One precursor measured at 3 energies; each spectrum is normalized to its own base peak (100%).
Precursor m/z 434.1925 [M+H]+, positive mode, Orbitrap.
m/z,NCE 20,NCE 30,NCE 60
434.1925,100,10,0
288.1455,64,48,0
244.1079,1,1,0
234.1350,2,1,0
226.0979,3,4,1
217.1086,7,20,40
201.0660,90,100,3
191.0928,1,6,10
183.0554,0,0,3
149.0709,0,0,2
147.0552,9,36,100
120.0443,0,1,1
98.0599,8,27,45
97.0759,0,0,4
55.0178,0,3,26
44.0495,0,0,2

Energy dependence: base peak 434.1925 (C22H24N7O3+) at low CE -> 147.0552 (C8H7N2O+) at high CE.
1. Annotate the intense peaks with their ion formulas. 288.1455 C14H18N5O2+, 217.1086 C11H13N4O+, 201.0660 C11H9N2O2+, 147.0552 C8H7N2O+, 98.0599 C5H8NO+, 55.0178 C3H3O+
2. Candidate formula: C22H23N7O3
3. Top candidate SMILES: Cc1cc(C)n(-c2ccc(=O)n(CCNC(=O)CCn3cnc4ccccc4c3=O)n2)n1
